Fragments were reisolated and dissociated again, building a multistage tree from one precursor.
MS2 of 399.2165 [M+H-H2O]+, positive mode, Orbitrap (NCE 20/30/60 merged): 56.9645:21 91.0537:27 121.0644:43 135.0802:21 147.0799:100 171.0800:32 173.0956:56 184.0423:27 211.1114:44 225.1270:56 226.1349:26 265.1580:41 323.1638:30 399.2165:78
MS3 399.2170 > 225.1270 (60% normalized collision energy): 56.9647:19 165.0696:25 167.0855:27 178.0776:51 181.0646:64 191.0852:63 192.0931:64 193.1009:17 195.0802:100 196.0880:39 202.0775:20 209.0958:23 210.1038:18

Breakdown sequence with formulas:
C24H31O5+ -(C8H14O4)-> C16H17O+
1. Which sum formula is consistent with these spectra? C24H32O6
2. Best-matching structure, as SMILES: CC1(C)OC2CC3C4CCC5=CC(=O)C=CC5(C)C4C(O)CC3(C)C2(C(=O)CO)O1
3. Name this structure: Desonide
